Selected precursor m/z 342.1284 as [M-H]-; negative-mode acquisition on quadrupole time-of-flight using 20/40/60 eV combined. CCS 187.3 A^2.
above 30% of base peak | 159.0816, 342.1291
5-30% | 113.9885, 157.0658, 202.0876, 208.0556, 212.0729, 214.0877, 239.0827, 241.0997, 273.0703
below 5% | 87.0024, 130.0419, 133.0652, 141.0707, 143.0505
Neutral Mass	343.1354
Formula	C18H21N3O2S
Smiles	CC(C)c1nnc(CNC(=O)C2CC23CCOc2ccccc23)s1
